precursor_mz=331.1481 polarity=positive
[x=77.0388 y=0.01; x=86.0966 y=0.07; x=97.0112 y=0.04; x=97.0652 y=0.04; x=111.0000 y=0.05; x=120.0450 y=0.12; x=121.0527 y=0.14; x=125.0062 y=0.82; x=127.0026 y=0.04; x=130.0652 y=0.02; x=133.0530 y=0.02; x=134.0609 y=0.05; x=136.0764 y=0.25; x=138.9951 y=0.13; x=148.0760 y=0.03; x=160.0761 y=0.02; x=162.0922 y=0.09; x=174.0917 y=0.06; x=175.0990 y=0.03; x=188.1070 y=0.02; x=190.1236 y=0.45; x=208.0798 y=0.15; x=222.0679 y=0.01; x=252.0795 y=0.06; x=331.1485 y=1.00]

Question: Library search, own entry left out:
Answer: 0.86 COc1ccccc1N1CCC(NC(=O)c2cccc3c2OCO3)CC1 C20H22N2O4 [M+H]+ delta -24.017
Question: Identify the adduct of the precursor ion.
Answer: [M+H]+
Question: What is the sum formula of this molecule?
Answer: C18H22N2O2S
Question: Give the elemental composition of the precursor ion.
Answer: C18H23N2O2S+
Question: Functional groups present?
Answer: amide; methoxy; aniline nitrogen; benzene ring; piperidine; thiophene
Question: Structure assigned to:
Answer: N-[1-(2-methoxyphenyl)piperidin-4-yl]-5-methylthiophene-2-carboxamide
Question: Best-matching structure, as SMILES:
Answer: COc1ccccc1N1CCC(NC(=O)c2ccc(C)s2)CC1
Question: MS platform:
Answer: Bruker timsTOF Pro 2
Question: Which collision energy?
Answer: stepped 20/40/60 eV
Question: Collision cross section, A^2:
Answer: 178.0
